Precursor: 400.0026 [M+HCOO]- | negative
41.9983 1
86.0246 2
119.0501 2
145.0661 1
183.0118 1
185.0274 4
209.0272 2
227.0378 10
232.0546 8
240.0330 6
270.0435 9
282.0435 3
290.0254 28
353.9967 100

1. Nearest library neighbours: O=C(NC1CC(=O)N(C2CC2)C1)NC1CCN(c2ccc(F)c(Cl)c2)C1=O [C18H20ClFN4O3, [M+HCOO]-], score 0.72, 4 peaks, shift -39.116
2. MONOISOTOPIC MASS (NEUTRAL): 355.0048
3. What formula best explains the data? C12H15Cl2NO5S
4. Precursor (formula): C13H16Cl2NO7S-
5. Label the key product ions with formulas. 353.9967 C12H14Cl2NO5S-; 290.0254 C11H13ClNO4S-; 227.0378 C10H11O4S-
6. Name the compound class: Benzene and substituted derivatives / Benzenesulfonyl compounds
7. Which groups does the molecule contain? amide, sulfone, alcohol, benzene ring
8. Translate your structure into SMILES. CS(=O)(=O)c1ccc(C(O)C(CO)NC(=O)C(Cl)Cl)cc1
9. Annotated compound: thiamphenicol
10. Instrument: Orbitrap ID-X
11. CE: NCE 20%
